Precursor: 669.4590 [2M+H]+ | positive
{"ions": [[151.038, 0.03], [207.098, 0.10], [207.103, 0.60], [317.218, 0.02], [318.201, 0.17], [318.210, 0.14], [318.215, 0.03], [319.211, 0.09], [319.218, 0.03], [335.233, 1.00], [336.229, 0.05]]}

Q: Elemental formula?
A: C19H30N2O3
Q: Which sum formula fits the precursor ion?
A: C38H61N4O6+
Q: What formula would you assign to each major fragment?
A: 335.233 C19H31N2O3+; 207.103 C12H15O3+; 151.038 C8H7O3+
Q: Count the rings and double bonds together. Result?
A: 6
Q: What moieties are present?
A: amide; methoxy; primary amine; benzene ring; piperidine
Q: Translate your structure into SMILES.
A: COc1cc(C(=O)N2CCCC(C(C)N)C2)ccc1OCC(C)C
Q: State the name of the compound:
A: 1-{1-[3-methoxy-4-(2-methylpropoxy)benzoyl]piperidin-3-yl}ethan-1-amine
Q: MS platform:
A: Bruker timsTOF Pro 2
Q: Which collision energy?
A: 40 eV
Q: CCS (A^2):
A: 266.4
